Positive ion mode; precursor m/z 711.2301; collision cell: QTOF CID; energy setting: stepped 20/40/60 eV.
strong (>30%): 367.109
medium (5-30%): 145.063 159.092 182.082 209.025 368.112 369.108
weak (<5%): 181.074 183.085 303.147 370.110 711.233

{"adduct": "[2M+Na]+", "formula": "C18H20N2O3S", "smiles": "CCN(c1ccc2[nH]ccc2c1)S(=O)(=O)Cc1cccc(OC)c1"}
